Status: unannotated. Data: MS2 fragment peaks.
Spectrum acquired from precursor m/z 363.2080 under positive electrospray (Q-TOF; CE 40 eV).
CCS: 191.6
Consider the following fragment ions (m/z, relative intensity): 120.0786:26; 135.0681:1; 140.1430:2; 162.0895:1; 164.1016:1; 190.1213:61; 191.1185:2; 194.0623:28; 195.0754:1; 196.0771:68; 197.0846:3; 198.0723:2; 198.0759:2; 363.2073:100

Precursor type [M+Na]+; M(neutral) = 363.2080 - 22.9892 = 340.2188 Da.
Candidates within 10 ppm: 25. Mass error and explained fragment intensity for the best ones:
C16H26F2N6 +0.2 ppm, 99%
C18H32N2O2S +1.0 ppm, 99%
C14H28N8S +8.9 ppm, 99%
Coverage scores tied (C18H32N2O2S, C16H26F2N6); formula set to C18H32N2O2S (+1.0 ppm, RDBE 4).
Subformula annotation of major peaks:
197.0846 C8H16NNaOS+, loss of C10H16NO
196.0771 C8H15NNaOS+, loss of C10H17NO
194.0623 C10H12NOS+, loss of C8H20NNaO
190.1213 C10H17NNaO+, loss of C8H15NOS
120.0786 C6H11NNa+, loss of C12H21NO2S
The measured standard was 1-(2,3-dimethylpyrrolidin-1-yl)-2-{[2-(2,3-dimethylpyrrolidin-1-yl)-2-oxoethyl]sulfanyl}-2-methylpropan-1-one (C18H32N2O2S), SMILES CC1CCN(C(=O)CSC(C)(C)C(=O)N2CCC(C)C2C)C1C.
